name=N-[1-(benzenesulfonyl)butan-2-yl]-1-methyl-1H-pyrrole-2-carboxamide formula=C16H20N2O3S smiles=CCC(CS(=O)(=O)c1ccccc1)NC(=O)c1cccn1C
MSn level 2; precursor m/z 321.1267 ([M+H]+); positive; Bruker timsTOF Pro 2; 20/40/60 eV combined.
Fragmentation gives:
tall (>30%): [108.045 [C6H6NO+]]
medium (5-30%): [80.050 [C5H6N+]	82.066 [C5H8N+]]
